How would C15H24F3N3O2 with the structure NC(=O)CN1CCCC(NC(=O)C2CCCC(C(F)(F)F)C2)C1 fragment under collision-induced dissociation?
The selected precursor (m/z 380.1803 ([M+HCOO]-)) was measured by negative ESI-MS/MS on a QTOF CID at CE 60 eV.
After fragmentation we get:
106.066	140	C7H8N-
134.061	365	C8H8NO-
139.088	929
154.068	714
156.114	416	C7H14N3O-
188.107	150	C12H14NO-
194.081	999	C8H11F3NO-
229.136	279
246.159	226	C14H20N3O-
269.148	81
274.155	378	C15H20N3O2-
Ion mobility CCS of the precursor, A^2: 184.8
